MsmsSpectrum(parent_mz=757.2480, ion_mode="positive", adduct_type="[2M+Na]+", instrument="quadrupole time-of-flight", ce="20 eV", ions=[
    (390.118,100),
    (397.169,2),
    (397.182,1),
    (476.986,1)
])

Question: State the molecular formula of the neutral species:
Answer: C18H17N5O4
